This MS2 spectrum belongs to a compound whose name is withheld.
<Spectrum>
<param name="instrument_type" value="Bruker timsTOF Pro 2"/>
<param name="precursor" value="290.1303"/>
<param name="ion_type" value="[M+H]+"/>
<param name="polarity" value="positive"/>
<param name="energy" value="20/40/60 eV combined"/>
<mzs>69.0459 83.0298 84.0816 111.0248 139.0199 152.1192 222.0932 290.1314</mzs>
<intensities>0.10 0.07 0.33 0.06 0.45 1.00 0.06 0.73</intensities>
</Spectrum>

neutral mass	289.1227
precursor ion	C15H17FN3O2+
formula	C15H16FN3O2
rdbe	9
smiles	O=C(c1ccc(F)cc1O)N1CCC(n2ccnc2)CC1
name	5-fluoro-2-[4-(1H-imidazol-1-yl)piperidine-1-carbonyl]phenol
